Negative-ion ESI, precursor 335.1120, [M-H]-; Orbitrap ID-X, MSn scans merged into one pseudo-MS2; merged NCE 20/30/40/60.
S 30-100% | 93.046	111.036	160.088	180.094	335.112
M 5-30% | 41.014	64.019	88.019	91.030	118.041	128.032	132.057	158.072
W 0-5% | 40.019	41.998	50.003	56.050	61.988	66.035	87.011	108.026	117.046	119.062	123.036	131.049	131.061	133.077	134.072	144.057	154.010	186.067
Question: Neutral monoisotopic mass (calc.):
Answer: 336.1198
Question: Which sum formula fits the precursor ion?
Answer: C16H14F3N4O-
Question: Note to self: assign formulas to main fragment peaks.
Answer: 180.094 C9H11FN3-; 160.088 C9H10N3-; 128.032 C6H4F2N-; 111.036 C5H4FN2-; 93.046 C5H5N2-; 91.030 C5H3N2-; 88.019 C6H2N-; 64.019 C4H2N-
Question: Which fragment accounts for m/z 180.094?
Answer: C9H11FN3-
Question: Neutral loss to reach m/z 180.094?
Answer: C7H3F2NO
Question: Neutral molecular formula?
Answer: C16H15F3N4O
Question: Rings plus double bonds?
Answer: 10
Question: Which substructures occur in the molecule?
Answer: urea; benzene ring; pyridine; piperazine; aryl fluoride
Question: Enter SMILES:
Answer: O=C(Nc1cc(F)cc(F)c1)N1CCN(c2ncccc2F)CC1
